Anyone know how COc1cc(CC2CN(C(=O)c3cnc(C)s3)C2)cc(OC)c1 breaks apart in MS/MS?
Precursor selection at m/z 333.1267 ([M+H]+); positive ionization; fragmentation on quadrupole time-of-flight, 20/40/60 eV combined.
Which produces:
peaks = [
    (126.001, 1.00),
    (333.127, 0.77),
    (98.006, 0.54),
    (191.107, 0.25),
    (155.028, 0.21),
    (100.022, 0.11),
    (177.091, 0.10),
    (189.092, 0.08),
    (176.084, 0.08),
    (160.088, 0.08),
    (161.060, 0.07),
    (159.081, 0.06),
    (121.065, 0.05),
    (145.065, 0.05),
    (91.055, 0.04),
    (128.017, 0.04),
    (133.065, 0.04),
    (115.055, 0.04),
    (175.076, 0.03),
    (127.033, 0.03)
]
CCS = 172.3
